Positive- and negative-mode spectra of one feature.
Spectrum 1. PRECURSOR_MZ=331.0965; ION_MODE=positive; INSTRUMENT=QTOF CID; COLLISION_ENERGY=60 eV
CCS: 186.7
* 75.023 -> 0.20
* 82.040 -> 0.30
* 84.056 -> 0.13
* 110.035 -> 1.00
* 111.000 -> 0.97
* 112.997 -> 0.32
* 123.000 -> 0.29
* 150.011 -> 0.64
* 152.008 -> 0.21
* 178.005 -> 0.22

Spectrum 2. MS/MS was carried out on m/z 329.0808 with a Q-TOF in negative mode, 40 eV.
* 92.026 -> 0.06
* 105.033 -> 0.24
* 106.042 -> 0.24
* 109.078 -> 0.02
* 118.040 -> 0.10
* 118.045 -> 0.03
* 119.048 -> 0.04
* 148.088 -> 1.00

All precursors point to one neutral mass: 330.0892 from 331.0965 as [M+H]+, 330.0881 from 329.0808 as [M-H]-.
formula	C16H15ClN4O2
fragments	from the [M+H]+ precursor, 178.005 C9H5ClNO+, 150.011 C8H5ClN+, 111.000 C6H4Cl+, 110.035 C4H4N3O+, 82.040 C3H4N3+
smiles	CCCn1nccc1NC(=O)c1cc(-c2cccc(Cl)c2)no1
